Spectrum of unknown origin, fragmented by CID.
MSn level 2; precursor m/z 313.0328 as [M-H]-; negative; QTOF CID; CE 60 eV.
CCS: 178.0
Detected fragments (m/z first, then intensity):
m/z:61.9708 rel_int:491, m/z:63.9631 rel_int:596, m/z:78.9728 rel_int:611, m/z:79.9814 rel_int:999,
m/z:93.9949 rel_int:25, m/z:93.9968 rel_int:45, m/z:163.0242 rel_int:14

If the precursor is [M-H]-, then M = 313.0328 + 1.0073 = 314.0401 Da.
Note: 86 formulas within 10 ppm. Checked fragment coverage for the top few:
C10H8F2N6O2S +1.0 ppm, 100%
C9H15FN2O5S2 -1.8 ppm, 100%
C12H14N2O4S2 +1.8 ppm, 100%
Fragment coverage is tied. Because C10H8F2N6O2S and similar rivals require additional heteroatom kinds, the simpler C12H14N2O4S2 is chosen (+1.8 ppm; RDBE 7).
Sub-formulas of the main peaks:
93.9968 CH4NO2S-, loss of C11H9NO2S
79.9814 H2NO2S-, loss of C12H11NO2S
78.9728 HNO2S-, loss of C12H12NO2S
63.9631 O2S-, loss of C12H13N2O2S
61.9708 NOS-, loss of C12H13NO3S
These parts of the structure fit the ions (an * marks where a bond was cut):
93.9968 *CS(N)(=O)=O
79.9814 *S(N)(=O)=O
78.9728 *S(N)(=O)=O
Structure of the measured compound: 5-(5-methylfuran-2-yl)-N-(2-sulfamoylethyl)thiophene-2-carboxamide, C12H14N2O4S2, Cc1ccc(-c2ccc(C(=O)NCCS(N)(=O)=O)s2)o1.
